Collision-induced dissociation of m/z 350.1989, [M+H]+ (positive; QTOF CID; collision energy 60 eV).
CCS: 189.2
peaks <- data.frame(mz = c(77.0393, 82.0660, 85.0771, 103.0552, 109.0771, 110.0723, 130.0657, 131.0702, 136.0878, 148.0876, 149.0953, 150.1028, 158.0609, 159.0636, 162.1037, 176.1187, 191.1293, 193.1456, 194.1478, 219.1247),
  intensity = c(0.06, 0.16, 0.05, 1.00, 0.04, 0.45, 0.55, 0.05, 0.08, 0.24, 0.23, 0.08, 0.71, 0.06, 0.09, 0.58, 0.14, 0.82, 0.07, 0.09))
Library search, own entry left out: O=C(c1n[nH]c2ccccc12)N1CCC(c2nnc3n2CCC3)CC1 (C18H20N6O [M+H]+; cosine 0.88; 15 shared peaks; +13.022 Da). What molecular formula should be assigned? C20H23N5O. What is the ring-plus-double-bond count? 12. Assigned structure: Cc1ccc2[nH]c(C(=O)N3CCC(c4nnc5n4CCC5)CC3)cc2c1.
